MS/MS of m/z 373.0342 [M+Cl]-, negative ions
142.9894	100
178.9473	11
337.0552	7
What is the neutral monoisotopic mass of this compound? 338.0645. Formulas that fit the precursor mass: C13H14ClF3N2O3 (+0.9 ppm), C12H6F4N8 (-1.1 ppm), C12H14F3N2O4P (+1.4 ppm), C8H15Cl2F3N6O (+3.4 ppm); 55 CHNOPSFCl formulas within 5 ppm. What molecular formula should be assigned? C13H14ClF3N2O3. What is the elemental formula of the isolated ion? C13H14Cl2F3N2O3-. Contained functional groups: urea, benzene ring, trifluoromethyl, aryl chloride. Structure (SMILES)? CCC(C)NC(=O)NC1(C(F)(F)F)Oc2ccc(Cl)cc2O1. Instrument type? Orbitrap ID-X. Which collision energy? NCE 20.
